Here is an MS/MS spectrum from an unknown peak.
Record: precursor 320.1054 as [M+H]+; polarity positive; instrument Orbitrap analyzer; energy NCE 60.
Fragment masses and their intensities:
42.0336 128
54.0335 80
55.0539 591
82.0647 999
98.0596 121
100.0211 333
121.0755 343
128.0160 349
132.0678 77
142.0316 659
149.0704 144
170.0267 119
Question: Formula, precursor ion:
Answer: C15H18N3O3S+
Question: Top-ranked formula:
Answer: C15H17N3O3S
Question: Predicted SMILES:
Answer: CC(=O)Nc1ccc(NC(=O)CSc2nc(C)c(C)o2)cc1
